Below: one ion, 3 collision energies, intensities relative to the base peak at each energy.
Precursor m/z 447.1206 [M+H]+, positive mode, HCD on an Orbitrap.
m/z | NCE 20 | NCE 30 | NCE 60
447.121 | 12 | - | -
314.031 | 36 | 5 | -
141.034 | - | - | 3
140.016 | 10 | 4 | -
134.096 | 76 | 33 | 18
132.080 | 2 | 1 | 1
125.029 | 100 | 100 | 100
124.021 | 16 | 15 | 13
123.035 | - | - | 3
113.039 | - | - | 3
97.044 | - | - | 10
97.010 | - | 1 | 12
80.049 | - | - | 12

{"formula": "C22H23FN2O3S2", "smiles": "COc1ccc(F)cc1S(=O)(=O)NCC(c1cccs1)N1CCc2ccccc2C1"}
